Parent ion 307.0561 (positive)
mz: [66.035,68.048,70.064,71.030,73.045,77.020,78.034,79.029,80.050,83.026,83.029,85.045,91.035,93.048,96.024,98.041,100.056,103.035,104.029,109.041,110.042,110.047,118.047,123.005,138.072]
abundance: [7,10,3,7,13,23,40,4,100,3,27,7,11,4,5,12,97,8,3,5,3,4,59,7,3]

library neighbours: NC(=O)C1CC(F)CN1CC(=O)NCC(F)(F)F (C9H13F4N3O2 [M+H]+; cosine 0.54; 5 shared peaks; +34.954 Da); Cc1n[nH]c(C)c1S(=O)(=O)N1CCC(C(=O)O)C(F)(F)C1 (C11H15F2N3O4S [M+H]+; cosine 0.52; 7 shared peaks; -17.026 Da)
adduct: [M+H]+
formula: C11H12F2N2O4S
rdbe: 6
groups: carboxylic acid, sulfonamide, pyridine
smiles: O=C(O)c1ccc(S(=O)(=O)NCCC2CC2(F)F)cn1
name: 5-{[2-(2,2-difluorocyclopropyl)ethyl]sulfamoyl}pyridine-2-carboxylic acid
instrument: Bruker timsTOF Pro 2
collision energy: 60 eV
ccs: 160.4
